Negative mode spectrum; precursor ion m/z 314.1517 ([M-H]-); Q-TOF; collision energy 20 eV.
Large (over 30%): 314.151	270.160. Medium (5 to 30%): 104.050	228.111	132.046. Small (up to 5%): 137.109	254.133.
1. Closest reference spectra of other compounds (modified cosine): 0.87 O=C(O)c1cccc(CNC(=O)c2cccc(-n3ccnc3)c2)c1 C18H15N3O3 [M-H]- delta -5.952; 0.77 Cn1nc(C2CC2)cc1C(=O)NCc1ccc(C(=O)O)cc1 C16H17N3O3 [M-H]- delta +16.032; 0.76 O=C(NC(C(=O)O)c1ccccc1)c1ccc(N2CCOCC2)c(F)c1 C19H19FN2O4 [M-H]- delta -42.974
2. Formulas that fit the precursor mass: C9H23ClFN7O2 (+1.3 ppm), C17H21N3O3 (+2.2 ppm), C14H25N3O3S (-8.5 ppm), C10H26N3O6P (+9.7 ppm); 34 CHNOPSFCl formulas within 10 ppm
3. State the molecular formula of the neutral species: C17H21N3O3
4. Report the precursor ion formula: C17H20N3O3-
5. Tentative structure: CCCn1nc(C)c(C(=O)NCc2cccc(C(=O)O)c2)c1C
